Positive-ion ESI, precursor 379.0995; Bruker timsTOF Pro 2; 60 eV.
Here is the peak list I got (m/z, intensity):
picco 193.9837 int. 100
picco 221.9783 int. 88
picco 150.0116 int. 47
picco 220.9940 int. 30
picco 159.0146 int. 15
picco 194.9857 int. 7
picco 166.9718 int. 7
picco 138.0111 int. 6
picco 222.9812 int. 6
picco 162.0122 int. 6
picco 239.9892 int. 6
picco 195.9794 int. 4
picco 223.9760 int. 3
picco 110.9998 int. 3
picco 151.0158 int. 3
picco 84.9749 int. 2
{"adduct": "[M+H]+", "formula": "C17H19ClN4O2S", "smiles": "c1cc(Cl)ccc1-c1nc(C(=O)N2CCN(C(=O)NCC)CC2)cs1"}
